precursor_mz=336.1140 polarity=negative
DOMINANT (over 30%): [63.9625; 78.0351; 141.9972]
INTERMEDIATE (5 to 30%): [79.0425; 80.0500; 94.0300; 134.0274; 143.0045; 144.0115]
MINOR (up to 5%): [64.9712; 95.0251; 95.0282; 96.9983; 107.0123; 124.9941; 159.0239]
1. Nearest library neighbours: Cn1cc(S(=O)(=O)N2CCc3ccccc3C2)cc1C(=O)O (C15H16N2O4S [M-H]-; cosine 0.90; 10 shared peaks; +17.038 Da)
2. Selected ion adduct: [M-H]-
3. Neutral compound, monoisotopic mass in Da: 337.1209
4. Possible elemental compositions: C12H13F2N9O (+0.5 ppm), C14H19N5O3S (+1.2 ppm), C20H20NO2P (-5.6 ppm), C12H16FN9S (-6.1 ppm); 60 CHNOPSFCl formulas within 10 ppm
5. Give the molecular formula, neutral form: C14H19N5O3S
6. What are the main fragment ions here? 144.0115 C5H6NO2S-; 141.9972 C5H4NO2S-; 79.0425 C5H5N-; 78.0351 C5H4N-; 63.9625 O2S-
7. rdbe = 8
8. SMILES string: Cn1cc(NC(=O)c2cc(S(=O)(=O)N3CCCC3)cn2C)cn1
9. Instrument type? Bruker timsTOF Pro 2
10. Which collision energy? 60 eV
11. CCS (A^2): 184.3
